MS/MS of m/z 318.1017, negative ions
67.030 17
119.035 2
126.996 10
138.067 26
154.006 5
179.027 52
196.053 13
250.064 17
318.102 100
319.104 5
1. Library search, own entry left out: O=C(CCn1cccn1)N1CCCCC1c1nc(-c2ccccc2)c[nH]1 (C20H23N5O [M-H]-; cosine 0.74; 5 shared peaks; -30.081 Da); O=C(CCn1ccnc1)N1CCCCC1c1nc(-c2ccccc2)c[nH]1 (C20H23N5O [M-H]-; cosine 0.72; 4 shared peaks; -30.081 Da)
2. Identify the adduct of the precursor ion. [M-H]-
3. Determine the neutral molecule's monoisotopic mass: 319.1088
4. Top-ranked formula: C16H18ClN3O2
5. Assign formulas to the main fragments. 250.064 C13H13ClNO2-, 196.053 C10H11ClNO-, 179.027 C10H8ClO-, 138.067 C6H8N3O-, 67.030 C3H3N2-
6. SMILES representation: O=C(CCn1cccn1)NC1CCCOc2cc(Cl)ccc21
7. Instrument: Bruker timsTOF Pro 2
8. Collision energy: 20/40/60 eV combined
9. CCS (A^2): 174.9
